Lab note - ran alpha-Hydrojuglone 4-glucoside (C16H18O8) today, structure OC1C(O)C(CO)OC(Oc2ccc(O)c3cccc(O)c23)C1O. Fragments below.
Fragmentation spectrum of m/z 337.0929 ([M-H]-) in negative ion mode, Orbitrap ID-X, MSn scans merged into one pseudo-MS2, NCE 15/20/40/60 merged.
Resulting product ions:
* 101.0396 | 3
* 129.0345 | 4
* 130.0423 | 3
* 131.0501 | 9
* 147.0451 | 3
* 157.0294 | 3
* 174.0320 | 36
* 175.0398 | 100
